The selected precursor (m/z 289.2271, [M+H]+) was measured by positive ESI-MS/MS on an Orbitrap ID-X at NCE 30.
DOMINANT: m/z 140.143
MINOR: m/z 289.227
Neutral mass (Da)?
288.2202
Write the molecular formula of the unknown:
C18H28N2O
Major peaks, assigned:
140.143 C9H18N+
Is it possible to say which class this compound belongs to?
Carboxylic acids and derivatives / Amino acids, peptides, and analogues
Exam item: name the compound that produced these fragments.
Levobupivacaine
Give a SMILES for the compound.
CCCCN1CCCCC1C(=O)Nc1c(C)cccc1C
